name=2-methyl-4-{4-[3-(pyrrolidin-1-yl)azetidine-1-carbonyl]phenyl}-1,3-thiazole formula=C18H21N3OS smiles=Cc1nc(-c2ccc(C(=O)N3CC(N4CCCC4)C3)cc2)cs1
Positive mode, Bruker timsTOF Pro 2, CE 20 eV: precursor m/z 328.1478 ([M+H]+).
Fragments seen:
tall, >30% | 110.097 [C7H12N+], 202.033 [C11H8NOS+], 328.149 [C18H22N3OS+]
medium, 5-30% | 126.115 [C7H14N2+], 128.107, 204.030, 285.105 [C16H17N2OS+]
short, <5% | 84.081 [C5H10N+], 125.107 [C7H13N2+], 188.053, 231.059 [C12H11N2OS+], 259.091 [C14H15N2OS+]
CCS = 187.1
